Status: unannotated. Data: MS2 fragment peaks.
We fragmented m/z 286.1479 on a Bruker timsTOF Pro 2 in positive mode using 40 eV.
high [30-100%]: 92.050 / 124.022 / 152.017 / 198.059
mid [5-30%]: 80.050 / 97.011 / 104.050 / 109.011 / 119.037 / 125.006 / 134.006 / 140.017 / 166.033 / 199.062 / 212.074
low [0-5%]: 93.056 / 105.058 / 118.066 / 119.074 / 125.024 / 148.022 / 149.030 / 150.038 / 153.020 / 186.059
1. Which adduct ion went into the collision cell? [M+H]+
2. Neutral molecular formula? C14H23NO3S
3. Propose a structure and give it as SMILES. CCS(=O)(=O)c1ccccc1NCC(O)C(C)(C)C
